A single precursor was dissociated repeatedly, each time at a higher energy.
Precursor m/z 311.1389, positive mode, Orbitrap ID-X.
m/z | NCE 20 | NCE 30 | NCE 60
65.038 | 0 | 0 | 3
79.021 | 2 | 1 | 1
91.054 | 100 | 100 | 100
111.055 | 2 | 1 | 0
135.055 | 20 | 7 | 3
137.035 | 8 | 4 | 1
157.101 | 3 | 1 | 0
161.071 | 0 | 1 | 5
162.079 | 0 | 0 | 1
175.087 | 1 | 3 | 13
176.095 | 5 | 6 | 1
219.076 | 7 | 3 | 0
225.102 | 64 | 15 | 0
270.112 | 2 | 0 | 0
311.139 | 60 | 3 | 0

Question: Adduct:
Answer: [M+H]+
Question: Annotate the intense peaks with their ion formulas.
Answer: 225.102 C14H13N2O+; 175.087 C10H11N2O+; 91.054 C7H7+
Question: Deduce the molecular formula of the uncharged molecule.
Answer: C18H18N2O3
Question: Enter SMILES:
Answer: Cc1nc2c(OCc3ccccc3)cccn2c(=O)c1CCO
